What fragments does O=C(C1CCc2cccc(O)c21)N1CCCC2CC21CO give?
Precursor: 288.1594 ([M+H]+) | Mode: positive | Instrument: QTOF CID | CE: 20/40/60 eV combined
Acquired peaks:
- abundant (> 30 %): 133.065 [C9H9O+] / 110.097 [C7H12N+] / 105.070 [C8H9+] / 128.107 [C7H14NO+]
- less abundant (5–30 %): 288.161 [C17H22NO3+] / 270.150 [C17H20NO2+] / 103.055 [C8H7+] / 77.039 [C6H5+] / 79.054 [C6H7+]
- low abundance (≤ 5 %): 115.055 [C9H7+] / 82.065 [C5H8N+]
Ion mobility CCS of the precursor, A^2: 163.4
